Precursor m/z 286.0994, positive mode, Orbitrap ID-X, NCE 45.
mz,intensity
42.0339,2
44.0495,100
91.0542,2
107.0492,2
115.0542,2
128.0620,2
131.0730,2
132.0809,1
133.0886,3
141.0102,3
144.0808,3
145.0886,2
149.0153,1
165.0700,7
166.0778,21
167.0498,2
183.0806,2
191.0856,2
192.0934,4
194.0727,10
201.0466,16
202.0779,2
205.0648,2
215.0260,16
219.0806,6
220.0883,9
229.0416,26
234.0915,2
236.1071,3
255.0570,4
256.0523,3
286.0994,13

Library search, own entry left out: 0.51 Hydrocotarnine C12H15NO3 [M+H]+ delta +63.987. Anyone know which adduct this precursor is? [M+H]+. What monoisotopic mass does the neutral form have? 285.0920. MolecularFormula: C17H16ClNO. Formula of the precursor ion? C17H17ClNO+. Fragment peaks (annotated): 229.0416 C14H10ClO+, 219.0806 C16H11O+, 215.0260 C13H8ClO+, 201.0466 C13H10Cl+, 194.0727 C11H13ClN+, 166.0778 C13H10+, 165.0700 C13H9+, 44.0495 C2H6N+. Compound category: Dibenzoxepines. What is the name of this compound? Asenapine. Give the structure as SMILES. CN1CC2c3ccccc3Oc3ccc(Cl)cc3C2C1.
